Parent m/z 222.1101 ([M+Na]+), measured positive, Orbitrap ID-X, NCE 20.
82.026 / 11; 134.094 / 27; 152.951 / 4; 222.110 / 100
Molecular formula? C10H17NO3. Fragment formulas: 134.094 C7H13NNa+, 82.026 C2H5NNaO+. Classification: Carboxylic acids and derivatives. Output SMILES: CC(=O)NC1(C(=O)O)CCC(C)CC1.
